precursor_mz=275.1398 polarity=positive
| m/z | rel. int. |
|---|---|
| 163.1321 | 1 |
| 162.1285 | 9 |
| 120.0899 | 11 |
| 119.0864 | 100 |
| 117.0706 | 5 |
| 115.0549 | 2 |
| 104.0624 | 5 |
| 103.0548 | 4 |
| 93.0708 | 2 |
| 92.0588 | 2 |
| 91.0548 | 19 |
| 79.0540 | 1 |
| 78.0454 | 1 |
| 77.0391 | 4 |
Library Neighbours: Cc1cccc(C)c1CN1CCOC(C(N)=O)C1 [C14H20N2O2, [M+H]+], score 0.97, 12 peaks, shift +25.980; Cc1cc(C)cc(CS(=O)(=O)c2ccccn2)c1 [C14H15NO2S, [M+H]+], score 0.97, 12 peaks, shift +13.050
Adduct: [M+H]+
Formula: C15H18N2O3
Fragments: 162.1285 C11H16N+, 119.0864 C9H11+, 117.0706 C9H9+, 104.0624 C8H8+, 91.0548 C7H7+
Name: 2-({[(2,5-dimethylphenyl)methyl](methyl)amino}methyl)-1,3-oxazole-4-carboxylic acid
Smiles: Cc1ccc(C)c(CN(C)Cc2nc(C(=O)O)co2)c1
Instrument: Bruker timsTOF Pro 2
Collision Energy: 20/40/60 eV combined
Ccs: 163.8
